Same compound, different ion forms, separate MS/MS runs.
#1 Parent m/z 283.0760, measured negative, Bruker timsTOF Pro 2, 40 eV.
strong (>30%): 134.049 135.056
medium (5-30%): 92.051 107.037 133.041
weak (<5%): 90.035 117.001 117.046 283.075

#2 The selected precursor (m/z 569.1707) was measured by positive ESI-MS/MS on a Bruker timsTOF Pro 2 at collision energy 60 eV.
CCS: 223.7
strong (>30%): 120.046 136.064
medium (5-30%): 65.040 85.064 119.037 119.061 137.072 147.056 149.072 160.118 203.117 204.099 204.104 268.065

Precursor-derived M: 284.0833 from 283.0760 as [M-H]-, 284.0817 from 569.1707 as [2M+H]+.
{"formula": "C12H16N2O4S", "fragments": "from the [M-H]- precursor, 135.056 C7H7N2O-, 134.049 C7H6N2O-, 133.041 C7H5N2O-, 117.046 C7H5N2-, 92.051 C6H6N-", "smiles": "NC(=O)c1ccc(NS(=O)(=O)CC2CCCO2)cc1", "name": "4-[(oxolan-2-yl)methanesulfonamido]benzamide"}
